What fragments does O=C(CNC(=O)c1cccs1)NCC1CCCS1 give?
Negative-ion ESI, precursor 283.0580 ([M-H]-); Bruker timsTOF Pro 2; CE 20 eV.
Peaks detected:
{99.0205, 0.05}, {165.0666, 0.05}, {171.0596, 0.06}, {199.0547, 1.00}, {249.0708, 0.05}, {283.0589, 0.41}
